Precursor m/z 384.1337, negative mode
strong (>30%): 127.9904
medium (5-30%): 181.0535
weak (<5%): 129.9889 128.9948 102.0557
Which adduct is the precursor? [M-H]-
What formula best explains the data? C17H24ClN3O5
Annotate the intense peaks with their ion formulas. 181.0535 C9H10ClN2-, 127.9904 C5H3ClNO-
Which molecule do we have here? 5-chloro-6-(6-{[(dimethylcarbamoyl)methoxy]methyl}-2,2-dimethylmorpholin-4-yl)pyridine-3-carboxylic acid
Elucidated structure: CN(C)C(=O)COCC1CN(c2ncc(C(=O)O)cc2Cl)CC(C)(C)O1
Instrument: Bruker timsTOF Pro 2
CE: 40 eV
Collision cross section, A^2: 225.8
